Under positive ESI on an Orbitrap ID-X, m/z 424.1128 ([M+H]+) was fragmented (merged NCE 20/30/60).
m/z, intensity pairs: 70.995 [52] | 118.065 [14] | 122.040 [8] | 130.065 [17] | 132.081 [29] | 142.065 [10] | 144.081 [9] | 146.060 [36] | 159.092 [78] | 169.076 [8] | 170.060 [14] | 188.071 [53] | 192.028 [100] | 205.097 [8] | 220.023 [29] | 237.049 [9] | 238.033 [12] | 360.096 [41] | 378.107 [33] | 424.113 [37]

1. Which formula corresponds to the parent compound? C22H18FN3O3S
2. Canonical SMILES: O=C(Cc1csc(-c2ccc(F)cc2)n1)NC(Cc1c[nH]c2ccccc12)C(=O)O
